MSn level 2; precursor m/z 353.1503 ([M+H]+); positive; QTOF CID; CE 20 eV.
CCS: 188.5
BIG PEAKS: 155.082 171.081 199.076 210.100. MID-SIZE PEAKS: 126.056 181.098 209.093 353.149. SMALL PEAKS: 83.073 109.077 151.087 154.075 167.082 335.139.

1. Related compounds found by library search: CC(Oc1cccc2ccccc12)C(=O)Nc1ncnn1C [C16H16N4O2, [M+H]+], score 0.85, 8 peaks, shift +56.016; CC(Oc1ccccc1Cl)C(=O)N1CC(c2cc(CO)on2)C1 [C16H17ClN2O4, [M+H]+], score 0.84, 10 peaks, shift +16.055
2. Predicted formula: C20H20N2O4
3. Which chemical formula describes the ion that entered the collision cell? C20H21N2O4+
4. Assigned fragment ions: 210.100 C10H14N2O3+; 209.093 C10H13N2O3+; 199.076 C13H11O2+; 181.098 C9H13N2O2+; 171.081 C12H11O+; 155.082 C7H11N2O2+; 151.087 C8H11N2O+; 126.056 C6H8NO2+
5. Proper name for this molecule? 1-{3-[5-(hydroxymethyl)-1,2-oxazol-3-yl]azetidin-1-yl}-2-(naphthalen-1-yloxy)propan-1-one
6. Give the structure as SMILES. CC(Oc1cccc2ccccc12)C(=O)N1CC(c2cc(CO)on2)C1
